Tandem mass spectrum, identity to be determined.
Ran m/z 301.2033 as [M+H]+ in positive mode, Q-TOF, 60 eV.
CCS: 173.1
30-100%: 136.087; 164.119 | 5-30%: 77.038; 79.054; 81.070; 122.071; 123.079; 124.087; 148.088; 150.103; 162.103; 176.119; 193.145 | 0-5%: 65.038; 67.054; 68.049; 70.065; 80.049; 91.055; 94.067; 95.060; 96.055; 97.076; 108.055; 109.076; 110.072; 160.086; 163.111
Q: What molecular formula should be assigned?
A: C17H24N4O
Q: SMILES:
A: O=C(C1CC1C1CC1)N1CCCC(c2nnc3n2CCC3)C1
Q: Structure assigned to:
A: 1-{[1,1'-bi(cyclopropane)]-2-carbonyl}-3-{5H,6H,7H-pyrrolo[2,1-c][1,2,4]triazol-3-yl}piperidine
